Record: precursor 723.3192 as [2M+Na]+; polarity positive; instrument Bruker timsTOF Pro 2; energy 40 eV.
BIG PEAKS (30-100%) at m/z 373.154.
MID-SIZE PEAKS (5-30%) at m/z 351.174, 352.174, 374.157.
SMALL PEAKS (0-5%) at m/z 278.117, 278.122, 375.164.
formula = C18H23FN2O4
rdbe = 8
